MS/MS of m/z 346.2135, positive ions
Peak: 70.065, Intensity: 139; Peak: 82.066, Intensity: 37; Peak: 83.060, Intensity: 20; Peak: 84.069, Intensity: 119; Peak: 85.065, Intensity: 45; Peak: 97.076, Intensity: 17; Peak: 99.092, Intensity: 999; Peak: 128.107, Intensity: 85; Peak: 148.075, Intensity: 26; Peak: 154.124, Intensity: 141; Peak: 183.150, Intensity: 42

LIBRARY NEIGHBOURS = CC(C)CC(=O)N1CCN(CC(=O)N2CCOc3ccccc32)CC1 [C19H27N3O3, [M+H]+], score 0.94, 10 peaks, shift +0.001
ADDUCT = [M+H]+
FORMULA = C19H27N3O3
PRECURSOR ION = C19H28N3O3+
FRAGMENTS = 183.150 C10H19N2O+; 154.124 C9H16NO+; 128.107 C7H14NO+; 99.092 C5H11N2+; 85.065 C5H9O+; 84.069 C4H8N2+; 82.066 C5H8N+; 70.065 C4H8N+
GROUPS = amide, tertiary amine, benzene ring, piperazine
SMILES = CCCCC(=O)N1CCN(CC(=O)N2CCOc3ccccc32)CC1
NAME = 1-{4-[2-(3,4-dihydro-2H-1,4-benzoxazin-4-yl)-2-oxoethyl]piperazin-1-yl}pentan-1-one
INSTRUMENT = Bruker timsTOF Pro 2
COLLISION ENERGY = 60 eV
CCS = 193.2
